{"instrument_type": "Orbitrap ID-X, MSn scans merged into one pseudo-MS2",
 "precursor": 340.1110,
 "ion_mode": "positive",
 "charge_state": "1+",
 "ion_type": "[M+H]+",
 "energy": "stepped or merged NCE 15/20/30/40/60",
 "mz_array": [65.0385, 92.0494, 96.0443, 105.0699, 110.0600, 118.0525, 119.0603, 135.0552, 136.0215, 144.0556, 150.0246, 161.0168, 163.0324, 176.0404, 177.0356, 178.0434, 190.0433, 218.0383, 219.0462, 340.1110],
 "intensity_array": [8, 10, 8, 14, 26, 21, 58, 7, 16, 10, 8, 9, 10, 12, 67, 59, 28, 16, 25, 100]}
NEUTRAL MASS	339.1041
PRECURSOR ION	C18H18N3O2S+
FRAGMENTS	218.0383 C10H8N3OS+, 190.0433 C9H8N3S+, 178.0434 C8H8N3S+, 177.0356 C8H7N3S+, 163.0324 C8H7N2S+, 161.0168 C8H5N2S+, 105.0699 C8H9+
FORMULA	C18H17N3O2S
RDBE	12
GROUPS	amide, benzene ring, pyridine, thiazole
SMILES	Cc1ccc(OCC(=O)Nc2ncc(-c3ccccn3)s2)c(C)c1
